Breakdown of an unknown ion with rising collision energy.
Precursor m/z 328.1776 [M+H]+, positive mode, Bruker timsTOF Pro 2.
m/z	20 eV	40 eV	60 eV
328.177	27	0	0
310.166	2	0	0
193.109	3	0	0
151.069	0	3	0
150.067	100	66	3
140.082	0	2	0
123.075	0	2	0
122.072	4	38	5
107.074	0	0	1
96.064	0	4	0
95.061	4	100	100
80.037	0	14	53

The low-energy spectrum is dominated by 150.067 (C7H8N3O+), the high-energy spectrum by 95.061 (C5H7N2+).
- Assigned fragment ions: 150.067 C7H8N3O+, 122.072 C6H8N3+, 95.061 C5H7N2+, 80.037 C4H4N2+
- What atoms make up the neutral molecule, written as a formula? C17H21N5O2
- Translate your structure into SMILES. CN(C)c1cnc(C(=O)N2CCN(c3cccc(O)c3)CC2)cn1
